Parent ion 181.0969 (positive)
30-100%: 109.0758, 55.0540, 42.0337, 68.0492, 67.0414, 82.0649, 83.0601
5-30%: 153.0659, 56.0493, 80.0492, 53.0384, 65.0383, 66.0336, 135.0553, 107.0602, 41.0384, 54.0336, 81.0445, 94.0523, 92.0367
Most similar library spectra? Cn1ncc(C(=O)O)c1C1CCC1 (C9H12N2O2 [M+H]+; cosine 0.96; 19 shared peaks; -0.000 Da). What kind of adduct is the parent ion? [M+H]+. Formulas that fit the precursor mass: C9H12N2O2 (-1.4 ppm), C4H13ClN6 (+3.3 ppm). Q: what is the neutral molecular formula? C9H12N2O2. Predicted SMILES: Cn1ncc(C2CCC2)c1C(=O)O. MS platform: Orbitrap ID-X. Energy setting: NCE 60%.
